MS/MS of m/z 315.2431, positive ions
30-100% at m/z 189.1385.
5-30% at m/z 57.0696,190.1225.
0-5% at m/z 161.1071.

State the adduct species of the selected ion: [M+H]+. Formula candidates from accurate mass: C20H30N2O (0.0 ppm), C17H31FN2O2 (-3.6 ppm), C15H30F4N2 (+4.2 ppm), C13H27FN8 (+4.9 ppm); 5 CHNOPSFCl formulas within 5 ppm. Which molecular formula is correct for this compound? C20H30N2O. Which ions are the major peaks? 189.1385 C12H17N2+; 57.0696 C4H9+. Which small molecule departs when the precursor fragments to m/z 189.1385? C8H14O. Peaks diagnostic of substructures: 57.0696 = butyl cation. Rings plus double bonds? 7. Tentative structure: C1CCCc2c1nc1c(c2NC(=O)C(CCC)CCC)CCC1. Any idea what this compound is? N-{1H,2H,3H,5H,6H,7H,8H-CYCLOPENTA[B]QUINOLIN-9-YL}-2-PROPYLPENTANAMIDE. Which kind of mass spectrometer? Orbitrap ID-X. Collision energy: NCE 60.
